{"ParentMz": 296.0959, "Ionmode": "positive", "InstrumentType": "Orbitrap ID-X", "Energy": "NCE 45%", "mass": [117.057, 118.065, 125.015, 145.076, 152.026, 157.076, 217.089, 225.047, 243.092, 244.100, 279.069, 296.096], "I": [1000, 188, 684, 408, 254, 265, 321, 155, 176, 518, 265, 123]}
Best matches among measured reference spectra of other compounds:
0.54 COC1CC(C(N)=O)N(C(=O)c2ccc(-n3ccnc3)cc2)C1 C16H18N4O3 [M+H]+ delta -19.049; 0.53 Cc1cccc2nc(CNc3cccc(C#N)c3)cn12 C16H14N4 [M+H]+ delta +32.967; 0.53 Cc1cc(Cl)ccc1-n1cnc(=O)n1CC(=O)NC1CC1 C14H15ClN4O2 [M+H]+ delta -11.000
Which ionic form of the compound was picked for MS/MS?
[M+H-H2O]+
Empirical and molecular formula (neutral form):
C17H16ClN3O
Identify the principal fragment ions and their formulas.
279.069 C17H12ClN2+, 244.100 C17H12N2+, 157.076 C10H9N2+, 152.026 C8H7ClN+, 145.076 C9H9N2+, 125.015 C7H6Cl+, 118.065 C8H8N+, 117.057 C8H7N+
Q: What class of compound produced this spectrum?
Benzene and substituted derivatives / Diphenylmethanes
Connectivity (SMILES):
NCC(O)(c1ccc(Cl)cc1)c1ccc(-c2cn[nH]c2)cc1
